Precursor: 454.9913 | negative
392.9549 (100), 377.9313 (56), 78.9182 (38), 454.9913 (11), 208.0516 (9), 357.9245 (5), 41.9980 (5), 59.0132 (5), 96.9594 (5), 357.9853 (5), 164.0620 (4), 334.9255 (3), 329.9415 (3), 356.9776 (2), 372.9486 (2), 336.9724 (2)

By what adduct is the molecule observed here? [M-H]-. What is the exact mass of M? 456.0000. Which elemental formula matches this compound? C17H15BrClFN4O3. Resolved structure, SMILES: Cn1cnc2c(F)c(Nc3ccc(Br)cc3Cl)c(C(=O)NOCCO)cc21. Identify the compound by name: Selumetinib. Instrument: Orbitrap ID-X. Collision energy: NCE 30.
